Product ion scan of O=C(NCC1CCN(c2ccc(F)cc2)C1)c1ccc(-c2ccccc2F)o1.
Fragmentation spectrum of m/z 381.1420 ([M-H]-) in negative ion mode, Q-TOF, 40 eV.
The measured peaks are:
abundant, 30-100%:
161.041 [C10H6FO-]
less abundant, 5-30%:
95.029 [C6H4F-] / 119.029 [C8H4F-] / 141.035 [C10H5O-]
low abundance, 0-5%:
219.096
